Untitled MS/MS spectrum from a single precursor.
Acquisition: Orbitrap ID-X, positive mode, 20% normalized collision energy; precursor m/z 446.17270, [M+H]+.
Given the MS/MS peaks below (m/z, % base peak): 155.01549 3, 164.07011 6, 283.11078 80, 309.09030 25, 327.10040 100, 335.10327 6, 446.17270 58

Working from [M+H]+: M = 446.17270 - 1.0073 = 445.1654 Da.
Of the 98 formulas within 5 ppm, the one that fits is C22H27N3O5S (-3.9 ppm, RDBE 11).
Annotated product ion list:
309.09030 C14H17N2O4S+, loss of C8H11NO
283.11078 C13H19N2O3S+, loss of C9H9NO2
164.07011 C9H10NO2+, loss of C13H18N2O3S
155.01549 C7H7O2S+, loss of C15H21N3O3
Which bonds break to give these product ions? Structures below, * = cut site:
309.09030 *C(=O)N1CC2CN(S(=O)(=O)c3ccc(C)cc3)CC(C1)O2
283.11078 *N1CC2CN(S(=O)(=O)c3ccc(C)cc3)CC(C1)O2
164.07011 *C(=O)Nc1ccccc1OCC
155.01549 *S(=O)(=O)c1ccc(C)cc1
Our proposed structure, CCOc1ccccc1NC(=O)N1CC2CN(S(=O)(=O)c3ccc(C)cc3)CC(C1)O2, matches the formula C22H27N3O5S.
